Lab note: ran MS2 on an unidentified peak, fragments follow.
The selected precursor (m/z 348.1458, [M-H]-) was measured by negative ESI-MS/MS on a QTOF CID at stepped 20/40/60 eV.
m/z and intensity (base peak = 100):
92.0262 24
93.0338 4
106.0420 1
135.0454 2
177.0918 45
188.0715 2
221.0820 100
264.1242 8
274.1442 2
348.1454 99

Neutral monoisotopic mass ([M-H]-): 348.1458 + 1.0073 = 349.1531 Da
Within 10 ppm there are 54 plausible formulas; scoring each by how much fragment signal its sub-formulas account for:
C18H23NO6 +1.5 ppm, 100%
C19H19N5O2 -2.3 ppm, 100%
C10H21FN9O2P -2.6 ppm, 100%
C12H24FN7S2 +3.5 ppm, 100%
C17H24N3O3P -7.0 ppm, 100%
In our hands C18H23NO6 and C19H19N5O2 covered the product ions equally; we went with C18H23NO6 (+1.5 ppm, RDBE 8).
Explained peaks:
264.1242 C14H18NO4-, loss of C4H4O2
221.0820 C12H13O4-, loss of C6H9NO2
177.0918 C11H13O2-, loss of C7H9NO4
93.0338 C6H5O-, loss of C12H17NO5
92.0262 C6H4O-, loss of C12H18NO5
Pretty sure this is C(=O)(c1cccc(OCC2CCCO2)c1)N1CCOC(CC(=O)O)C1 - formula checks out as C18H23NO6.
